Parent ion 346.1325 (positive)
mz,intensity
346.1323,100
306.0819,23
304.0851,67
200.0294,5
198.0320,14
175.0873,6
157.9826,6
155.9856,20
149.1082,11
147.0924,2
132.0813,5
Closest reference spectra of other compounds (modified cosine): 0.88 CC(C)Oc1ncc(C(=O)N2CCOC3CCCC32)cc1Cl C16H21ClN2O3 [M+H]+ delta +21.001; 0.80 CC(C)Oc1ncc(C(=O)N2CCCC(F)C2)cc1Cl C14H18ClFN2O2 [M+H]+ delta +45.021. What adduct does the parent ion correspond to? [M+H]+. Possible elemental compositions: C18H20ClN3O2 (+2.4 ppm), C21H16FN3O (-7.3 ppm), C19H23NOS2 (+9.0 ppm); 65 CHNOPSFCl formulas within 10 ppm. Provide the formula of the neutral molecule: C18H20ClN3O2. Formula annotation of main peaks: 304.0851 C15H15ClN3O2+, 198.0320 C9H9ClNO2+, 155.9856 C6H3ClNO2+. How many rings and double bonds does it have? 10. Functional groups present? amide; pyridine; pyrrolidine; aryl chloride. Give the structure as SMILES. CC(C)Oc1ncc(C(=O)N2CCCC2c2ccccn2)cc1Cl. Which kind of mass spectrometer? Bruker timsTOF Pro 2. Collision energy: 20 eV. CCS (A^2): 188.3.
